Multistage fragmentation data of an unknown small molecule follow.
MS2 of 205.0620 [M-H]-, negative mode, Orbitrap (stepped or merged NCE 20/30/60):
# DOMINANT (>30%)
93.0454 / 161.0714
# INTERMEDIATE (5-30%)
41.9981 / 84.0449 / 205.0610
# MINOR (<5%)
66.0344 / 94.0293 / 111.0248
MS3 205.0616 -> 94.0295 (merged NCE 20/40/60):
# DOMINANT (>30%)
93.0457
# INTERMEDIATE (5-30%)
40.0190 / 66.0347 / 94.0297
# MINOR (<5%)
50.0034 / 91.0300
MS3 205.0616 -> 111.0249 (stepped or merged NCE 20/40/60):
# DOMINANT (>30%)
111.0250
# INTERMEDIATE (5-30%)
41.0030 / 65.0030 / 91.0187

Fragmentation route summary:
C10H9N2O3- -(C5H5NO2)-> C5H4NO-
Proposed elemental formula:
C10H10N2O3
Elucidated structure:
O=C(O)c1ccnc(NC(=O)C2CC2)c1
